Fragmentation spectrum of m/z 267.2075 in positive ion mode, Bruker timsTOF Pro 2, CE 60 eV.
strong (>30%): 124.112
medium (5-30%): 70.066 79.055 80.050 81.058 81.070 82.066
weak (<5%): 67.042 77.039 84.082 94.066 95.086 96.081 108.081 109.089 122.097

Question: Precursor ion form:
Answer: [M+H]+
Question: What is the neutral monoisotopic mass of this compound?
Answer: 266.1994
Question: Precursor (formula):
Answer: C15H27N2O2+
Question: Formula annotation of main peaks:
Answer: 124.112 C8H14N+, 82.066 C5H8N+, 80.050 C5H6N+
Question: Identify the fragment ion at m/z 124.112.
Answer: C8H14N+
Question: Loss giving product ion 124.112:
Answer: C7H13NO2
Question: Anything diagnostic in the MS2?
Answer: 70.066 = pyrrolinium (proline/pyrrolidine immonium)
Question: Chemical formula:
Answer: C15H26N2O2
Question: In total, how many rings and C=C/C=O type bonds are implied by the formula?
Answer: 4
Question: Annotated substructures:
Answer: amide; alcohol; tertiary amine; pyrrolidine
Question: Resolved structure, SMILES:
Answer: O=C(NCC1CCCC1O)C(C1CC1)N1CCCC1
